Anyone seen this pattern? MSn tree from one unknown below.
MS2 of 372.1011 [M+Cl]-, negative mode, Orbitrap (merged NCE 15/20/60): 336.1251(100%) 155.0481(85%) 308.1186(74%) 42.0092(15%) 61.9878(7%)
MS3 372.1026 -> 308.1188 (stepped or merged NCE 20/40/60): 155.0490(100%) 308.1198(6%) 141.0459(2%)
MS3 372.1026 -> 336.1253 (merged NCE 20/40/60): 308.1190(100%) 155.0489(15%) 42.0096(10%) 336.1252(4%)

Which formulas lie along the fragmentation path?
C21H15ClN5- -(ClH)-> C21H14N5-
- Molecular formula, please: C21H15N5
- Identify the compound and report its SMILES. c1ccc(-c2ccc(-n3nnnc3-c3c[nH]c4ccccc34)cc2)cc1
- Compound: 3-(1-[1,1'-biphenyl]-4-yl-1H-tetraazol-5-yl)-1H-indole
